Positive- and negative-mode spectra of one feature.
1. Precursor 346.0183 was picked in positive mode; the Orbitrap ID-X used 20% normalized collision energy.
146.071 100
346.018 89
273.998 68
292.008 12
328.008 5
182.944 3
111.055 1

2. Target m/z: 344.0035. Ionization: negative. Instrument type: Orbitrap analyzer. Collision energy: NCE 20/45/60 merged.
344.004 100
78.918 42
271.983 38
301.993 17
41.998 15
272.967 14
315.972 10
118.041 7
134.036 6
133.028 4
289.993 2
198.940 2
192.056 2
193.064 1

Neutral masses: 345.0110 from 346.0183 as [M+H]+, 345.0108 from 344.0035 as [M-H]-.
Q: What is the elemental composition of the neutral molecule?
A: C15H12BrN3O2
Q: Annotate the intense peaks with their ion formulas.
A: from the [M-H]- precursor, 301.993 C13H9BrN3O-, 272.967 C12H6BrN2O-, 271.983 C12H7BrN3-, 78.918 Br-, 41.998 CNO-
Q: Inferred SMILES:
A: O=C(c1ccc(Br)cc1)N1CCC(=O)Nc2ccncc21
